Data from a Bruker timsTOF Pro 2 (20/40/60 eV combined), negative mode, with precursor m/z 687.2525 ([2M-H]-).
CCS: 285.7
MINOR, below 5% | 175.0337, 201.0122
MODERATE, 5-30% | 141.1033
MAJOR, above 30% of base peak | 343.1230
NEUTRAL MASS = 344.1307
FORMULA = C17H20N4O2S
GROUPS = amide; urea; benzene ring; piperidine; thiazole
SMILES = NC(=O)CC1CCN(C(=O)Nc2nc(-c3ccccc3)cs2)CC1
NAME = 4-(carbamoylmethyl)-N-(4-phenyl-1,3-thiazol-2-yl)piperidine-1-carboxamide
